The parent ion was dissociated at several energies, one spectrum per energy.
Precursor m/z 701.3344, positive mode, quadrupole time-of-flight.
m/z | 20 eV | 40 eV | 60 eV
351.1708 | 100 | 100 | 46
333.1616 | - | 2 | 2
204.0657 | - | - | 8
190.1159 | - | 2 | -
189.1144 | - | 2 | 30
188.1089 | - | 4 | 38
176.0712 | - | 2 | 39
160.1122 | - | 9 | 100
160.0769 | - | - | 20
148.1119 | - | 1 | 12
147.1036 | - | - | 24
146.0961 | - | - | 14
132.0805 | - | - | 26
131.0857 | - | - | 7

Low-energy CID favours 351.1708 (C21H23N2O3+), whereas high-energy CID favours 160.1122 (C11H14N+).
1. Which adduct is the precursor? [2M+H]+
2. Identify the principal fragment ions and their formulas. 351.1708 C21H23N2O3+, 188.1089 C12H14NO+, 176.0712 C10H10NO2+, 160.1122 C11H14N+, 160.0769 C10H10NO+, 148.1119 C10H14N+, 146.0961 C10H12N+, 132.0805 C9H10N+
3. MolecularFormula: C21H22N2O3
4. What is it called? 7-[2-(2-methyl-1,2,3,4-tetrahydroquinolin-1-yl)-2-oxoethoxy]-1,2,3,4-tetrahydroquinolin-2-one
5. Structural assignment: C1CC(=O)Nc2cc(OCC(=O)N3c4ccccc4CCC3C)ccc21
